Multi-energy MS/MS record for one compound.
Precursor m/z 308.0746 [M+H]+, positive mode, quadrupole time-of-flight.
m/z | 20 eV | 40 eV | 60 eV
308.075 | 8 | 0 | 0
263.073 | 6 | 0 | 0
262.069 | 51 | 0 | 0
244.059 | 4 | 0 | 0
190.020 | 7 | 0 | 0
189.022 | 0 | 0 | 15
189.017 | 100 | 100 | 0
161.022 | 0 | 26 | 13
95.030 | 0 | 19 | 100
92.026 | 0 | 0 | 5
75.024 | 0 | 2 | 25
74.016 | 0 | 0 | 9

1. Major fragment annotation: 262.069 C11H11F3NO3+, 189.017 C8H4F3O2+, 161.022 C7H4F3O+
2. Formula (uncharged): C12H12F3NO5
3. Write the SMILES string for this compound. CC(O)(CNC(=O)c1cccc(OC(F)(F)F)c1)C(=O)O
